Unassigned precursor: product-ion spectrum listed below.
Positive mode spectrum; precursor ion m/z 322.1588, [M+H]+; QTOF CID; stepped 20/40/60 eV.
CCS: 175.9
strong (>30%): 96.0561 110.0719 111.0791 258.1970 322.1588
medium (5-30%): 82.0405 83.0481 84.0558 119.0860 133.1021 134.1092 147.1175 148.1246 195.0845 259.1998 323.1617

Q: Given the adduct [M+H]+, what is the neutral mass? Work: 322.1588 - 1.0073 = 321.1515 Da.
Note: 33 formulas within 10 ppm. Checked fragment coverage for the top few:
C16H23N3O2S +1.3 ppm, 58%
C13H24FN3O3S -2.2 ppm, 38%
C11H24ClN7S +4.0 ppm, 38%
C9H23F3N5O2P -8.2 ppm, 50%
C16H23N3O2S accounts for the largest share of fragment intensity and is selected (+1.3 ppm, RDBE 7).
The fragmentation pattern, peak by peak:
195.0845 C11H15OS+, loss of C5H9N3O
148.1246 C11H16+, loss of C5H8N3O2S
147.1175 C11H15+, loss of C5H9N3O2S
134.1092 C10H14+, loss of C6H10N3O2S
133.1021 C10H13+, loss of C6H11N3O2S
110.0719 C5H8N3+, loss of C11H16O2S
96.0561 C4H6N3+, loss of C12H18O2S
84.0558 C3H6N3+, loss of C13H18O2S
82.0405 C3H4N3+, loss of C13H20O2S
Record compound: 1-ethyl-5-[(2,3,4,5,6-pentamethylbenzenesulfonyl)methyl]-1H-1,2,4-triazole [C16H23N3O2S] O=S(=O)(Cc1ncnn1CC)c1c(C)c(C)c(C)c(C)c1C
